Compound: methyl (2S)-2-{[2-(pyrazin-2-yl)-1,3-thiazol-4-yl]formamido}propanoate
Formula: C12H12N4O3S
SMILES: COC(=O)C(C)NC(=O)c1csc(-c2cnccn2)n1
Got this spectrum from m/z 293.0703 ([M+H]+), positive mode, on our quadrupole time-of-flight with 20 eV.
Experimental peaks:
high at m/z 190.0076 [C8H4N3OS+] / 233.0497 [C10H9N4OS+].
mid at m/z 235.0456 / 247.0649 [C11H11N4OS+].
low at m/z 192.0049 / 215.0386 [C10H7N4S+] / 261.0437 [C11H9N4O2S+] / 293.0698 [C12H13N4O3S+].
Collision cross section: 164.1
